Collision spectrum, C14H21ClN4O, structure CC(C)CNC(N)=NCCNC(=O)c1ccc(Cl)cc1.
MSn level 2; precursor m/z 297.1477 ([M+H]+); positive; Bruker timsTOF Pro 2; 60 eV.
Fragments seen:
> 30 % | 111.0002 [C6H4Cl+],138.9960 [C7H4ClO+]
5–30 % | 75.0236 [C6H3+]
≤ 5 % | 74.0157 [C6H2+],129.0111,182.0376 [C9H9ClNO+]
